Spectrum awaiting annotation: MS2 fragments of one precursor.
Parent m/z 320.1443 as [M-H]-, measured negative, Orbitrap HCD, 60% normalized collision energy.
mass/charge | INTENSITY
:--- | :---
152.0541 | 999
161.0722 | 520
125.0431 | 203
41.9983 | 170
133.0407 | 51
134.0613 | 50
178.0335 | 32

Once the [M-H]- adduct is accounted for, M = 320.1443 + 1.0073 = 321.1516 Da.
My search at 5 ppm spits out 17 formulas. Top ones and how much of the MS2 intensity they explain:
C16H23N3O2S +1.5 ppm, 100%
C13H24FN3O3S -2.1 ppm, 70%
C14H28NO3PS -3.7 ppm, 70%
C15H28ClNO2S -4.2 ppm, 68%
The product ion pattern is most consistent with C16H23N3O2S (mass error +1.5 ppm, RDBE 7).
Explained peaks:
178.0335 C9H8NOS-, loss of C7H14N2O
152.0541 C8H10NS-, loss of C8H12N2O2
41.9983 CNO-, loss of C15H22N2OS; cyanate
Fragment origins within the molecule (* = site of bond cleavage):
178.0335 *c1sc2c(c1C(N)=O)CCCC2
152.0541 *Nc1sc2c(c1*)CCCC2
These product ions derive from NC(=O)c1c(NC(=O)NC2CCCCC2)sc2c1CCCC2, molecular formula C16H23N3O2S.
